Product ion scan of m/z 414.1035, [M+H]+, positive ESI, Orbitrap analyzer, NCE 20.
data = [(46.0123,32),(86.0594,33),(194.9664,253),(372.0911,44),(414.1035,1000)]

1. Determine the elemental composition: C21H20ClN3O2S
2. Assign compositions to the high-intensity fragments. 194.9664 C9H4ClOS+; 86.0594 C4H8NO+
3. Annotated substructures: amide, aniline nitrogen, benzene ring, piperazine, thiophene, aryl chloride
4. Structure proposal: CC(=O)N1CCN(c2ccccc2NC(=O)c2sc3ccccc3c2Cl)CC1
